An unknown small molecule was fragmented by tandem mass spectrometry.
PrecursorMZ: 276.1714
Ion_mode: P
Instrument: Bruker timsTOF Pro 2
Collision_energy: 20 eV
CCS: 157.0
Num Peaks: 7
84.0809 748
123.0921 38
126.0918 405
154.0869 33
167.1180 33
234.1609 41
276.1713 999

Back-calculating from [M+H]+, 276.1714 - 1.0073 yields a neutral mass of 275.1641 Da.
10 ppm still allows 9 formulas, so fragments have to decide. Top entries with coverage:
C12H22FN3O3 -1.4 ppm, 94%
C15H21N3O2 +2.7 ppm, 97%
C8H18FN9O +8.3 ppm, 97%
Candidate C15H21N3O2 preferred (+2.7 ppm, RDBE 7); candidates such as C8H18FN9O achieve the same coverage only with more heteroatom kinds.
Annotated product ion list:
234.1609 C13H20N3O+, loss of ketene (C2H2O)
167.1180 C9H15N2O+, loss of C6H7NO
154.0869 C8H12NO2+, loss of C7H10N2
126.0918 C7H12NO+, loss of C8H10N2O
123.0921 C7H11N2+, loss of C8H11NO2
84.0809 C5H10N+, loss of C10H12N2O2
Fragment-to-structure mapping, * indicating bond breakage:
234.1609 *N1CCC(C)(C(=O)N(C)c2ccc(C)cn2)C1
154.0869 *C(=O)C1(C)CCN(C(C)=O)C1
126.0918 *C1(C)CCN(C(C)=O)C1
123.0921 *N(C)c1ccc(C)cn1
Pretty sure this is CC(=O)N1CCC(C)(C(=O)N(C)c2ccc(C)cn2)C1 - formula checks out as C15H21N3O2.
